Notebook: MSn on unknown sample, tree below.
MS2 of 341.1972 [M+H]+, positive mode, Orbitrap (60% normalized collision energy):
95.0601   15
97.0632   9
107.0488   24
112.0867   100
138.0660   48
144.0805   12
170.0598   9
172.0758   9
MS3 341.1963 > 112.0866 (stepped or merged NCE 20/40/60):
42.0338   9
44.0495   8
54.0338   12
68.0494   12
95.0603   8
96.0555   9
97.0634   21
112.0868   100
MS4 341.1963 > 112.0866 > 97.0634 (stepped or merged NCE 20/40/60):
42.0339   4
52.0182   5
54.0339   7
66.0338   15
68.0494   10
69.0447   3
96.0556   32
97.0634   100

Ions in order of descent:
C19H25N4O2+ -(C14H15NO2)-> C5H10N3+ -(CH3)-> C4H7N3+
1. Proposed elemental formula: C19H24N4O2
2. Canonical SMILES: Cc1cc(NC(=O)NC2CC3(CCCC3)Oc3ccccc32)n(C)n1
3. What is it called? 1-{3,4-dihydrospiro[1-benzopyran-2,1'-cyclopentan]-4-yl}-3-(1,3-dimethyl-1H-pyrazol-5-yl)urea
